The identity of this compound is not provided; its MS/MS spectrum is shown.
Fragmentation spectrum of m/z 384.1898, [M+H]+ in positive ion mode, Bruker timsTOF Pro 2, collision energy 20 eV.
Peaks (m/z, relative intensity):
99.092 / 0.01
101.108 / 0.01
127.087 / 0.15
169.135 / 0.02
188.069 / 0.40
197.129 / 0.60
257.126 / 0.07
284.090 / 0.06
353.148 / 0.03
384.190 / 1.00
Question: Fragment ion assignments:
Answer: 353.148 C18H20F3N2O2+, 284.090 C14H13F3NO2+, 257.126 C13H16F3N2+, 197.129 C10H17N2O2+, 188.069 C9H9F3N+, 127.087 C6H11N2O+
Question: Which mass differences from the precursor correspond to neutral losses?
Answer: CH5N (methylamine) to 353.148
Question: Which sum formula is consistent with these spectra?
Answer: C19H24F3N3O2
Question: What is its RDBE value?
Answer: 8
Question: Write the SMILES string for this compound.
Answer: CC1CN(C(=O)C2CCC(=O)N(C)C2c2ccc(C(F)(F)F)cc2)CCN1
Question: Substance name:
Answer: 1-methyl-5-(3-methylpiperazine-1-carbonyl)-6-[4-(trifluoromethyl)phenyl]piperidin-2-one
